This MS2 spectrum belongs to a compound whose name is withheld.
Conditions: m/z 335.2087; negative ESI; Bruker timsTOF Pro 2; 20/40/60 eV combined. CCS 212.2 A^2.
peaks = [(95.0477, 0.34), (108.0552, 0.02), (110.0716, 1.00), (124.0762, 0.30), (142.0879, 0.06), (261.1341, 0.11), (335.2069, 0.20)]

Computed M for [M-H]-: 335.2087 + 1.0073 = 336.2160
18 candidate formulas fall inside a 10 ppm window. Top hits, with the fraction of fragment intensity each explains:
C17H28N4O3 -0.5 ppm, 100%
C11H29N8O2P +2.6 ppm, 100%
C13H24N10O +7.5 ppm, 100%
C17H28N4O3 and C13H24N10O explain the fragments about equally well. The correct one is C17H28N4O3 (-0.5 ppm, RDBE 6).
Identify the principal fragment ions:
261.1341 C13H17N4O2-, loss of C4H10O
142.0879 C7H12NO2-, loss of C10H15N3O
124.0762 C7H10NO-, loss of C10H17N3O2
110.0716 C5H8N3-, loss of C12H19NO3
The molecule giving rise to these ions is Cc1cc(NC(=O)N2CC(C(=O)OC(C)(C)C)CCC2C)n(C)n1 (C17H28N4O3).
